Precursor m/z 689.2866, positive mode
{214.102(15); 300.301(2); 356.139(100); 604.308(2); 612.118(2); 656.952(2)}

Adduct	[2M+Na]+
Formula	C20H19N3O2
Instrument	Bruker timsTOF Pro 2
Collision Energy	stepped 20/40/60 eV
Ccs	253.1
